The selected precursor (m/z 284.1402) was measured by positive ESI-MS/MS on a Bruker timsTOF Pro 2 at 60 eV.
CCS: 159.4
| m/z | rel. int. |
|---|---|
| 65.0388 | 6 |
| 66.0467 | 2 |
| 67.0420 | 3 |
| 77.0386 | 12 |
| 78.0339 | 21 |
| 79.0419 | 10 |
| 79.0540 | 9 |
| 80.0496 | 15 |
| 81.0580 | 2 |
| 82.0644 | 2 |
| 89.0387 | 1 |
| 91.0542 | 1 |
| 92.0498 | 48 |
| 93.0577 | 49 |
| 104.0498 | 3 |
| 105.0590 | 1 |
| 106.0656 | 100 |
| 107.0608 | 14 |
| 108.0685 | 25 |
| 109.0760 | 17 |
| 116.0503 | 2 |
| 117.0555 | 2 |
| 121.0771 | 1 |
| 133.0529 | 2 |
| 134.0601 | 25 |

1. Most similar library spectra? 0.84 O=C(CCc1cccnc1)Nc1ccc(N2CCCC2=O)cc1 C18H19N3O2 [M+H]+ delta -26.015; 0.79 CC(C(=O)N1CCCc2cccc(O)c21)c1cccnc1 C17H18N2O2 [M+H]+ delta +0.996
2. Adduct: [M+H]+
3. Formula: C16H17N3O2
4. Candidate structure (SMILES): CC(=O)Nc1ccc(NC(=O)CCc2cccnc2)cc1
